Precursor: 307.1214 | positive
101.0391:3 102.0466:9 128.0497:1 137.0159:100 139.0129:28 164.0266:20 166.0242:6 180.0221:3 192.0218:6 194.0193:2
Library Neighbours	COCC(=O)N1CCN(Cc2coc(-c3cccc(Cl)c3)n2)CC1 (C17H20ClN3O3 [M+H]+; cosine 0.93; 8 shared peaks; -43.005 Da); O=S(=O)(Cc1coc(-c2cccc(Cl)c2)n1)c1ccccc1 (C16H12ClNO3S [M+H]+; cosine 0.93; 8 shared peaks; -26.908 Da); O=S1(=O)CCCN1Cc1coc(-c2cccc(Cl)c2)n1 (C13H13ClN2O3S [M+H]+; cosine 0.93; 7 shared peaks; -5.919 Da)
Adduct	[M+H]+
Formula	C16H19ClN2O2
Fragments	192.0218 C10H7ClNO+, 180.0221 C9H7ClNO+, 164.0266 C9H7ClN+
Name	2-({[2-(3-chlorophenyl)-1,3-oxazol-4-yl]methyl}(cyclopropylmethyl)amino)ethan-1-ol
Smiles	OCCN(Cc1coc(-c2cccc(Cl)c2)n1)CC1CC1
Instrument	Bruker timsTOF Pro 2
Collision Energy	40 eV
Ccs	173.8
